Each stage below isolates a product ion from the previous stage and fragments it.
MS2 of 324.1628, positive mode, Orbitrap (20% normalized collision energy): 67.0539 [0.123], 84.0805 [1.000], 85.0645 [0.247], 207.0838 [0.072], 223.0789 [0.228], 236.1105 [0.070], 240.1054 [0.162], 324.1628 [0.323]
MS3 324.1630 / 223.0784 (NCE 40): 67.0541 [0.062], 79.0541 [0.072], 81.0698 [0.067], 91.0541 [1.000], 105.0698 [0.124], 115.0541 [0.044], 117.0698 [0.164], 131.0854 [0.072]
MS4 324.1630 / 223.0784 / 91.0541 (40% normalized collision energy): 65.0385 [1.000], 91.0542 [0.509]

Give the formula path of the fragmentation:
C17H26NO3S+, minus C5H11NO gives C12H15O2S+, minus C5H8O2S gives C7H7+
ADDUCT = [M+H]+
FORMULA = C17H25NO3S
SMILES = O=S(=O)(NCC1CCCO1)c1ccc(C2CCCCC2)cc1
